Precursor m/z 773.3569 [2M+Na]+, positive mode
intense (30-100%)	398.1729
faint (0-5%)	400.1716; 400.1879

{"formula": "C24H25NO3", "fragments": "398.1729 C24H25NNaO3+", "instrument": "Bruker timsTOF Pro 2", "collision_energy": "60 eV", "ccs": "274.6"}
